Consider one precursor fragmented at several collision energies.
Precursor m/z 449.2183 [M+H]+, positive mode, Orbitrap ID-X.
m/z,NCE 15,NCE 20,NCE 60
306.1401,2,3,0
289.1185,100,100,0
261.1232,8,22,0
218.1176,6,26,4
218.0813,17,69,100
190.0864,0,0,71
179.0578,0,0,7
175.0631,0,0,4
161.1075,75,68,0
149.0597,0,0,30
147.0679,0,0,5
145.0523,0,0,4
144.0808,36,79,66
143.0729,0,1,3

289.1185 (C15H17N2O4+) rules the low-energy spectrum, and 218.0813 (C12H12NO3+) rules the high-energy one.
Fragments: 289.1185 C15H17N2O4+; 261.1232 C14H17N2O3+; 218.0813 C12H12NO3+; 190.0864 C11H12NO2+; 161.1075 C10H13N2+; 144.0808 C10H10N+
Formula: C25H28N4O4
Class: Organic acids and derivatives / Carboxylic acids and derivatives
Smiles: COc1ccc(OC)c2c1cc(C(=O)NC(C)C(=O)NCCc1c[nH]c3ccccc13)n2C
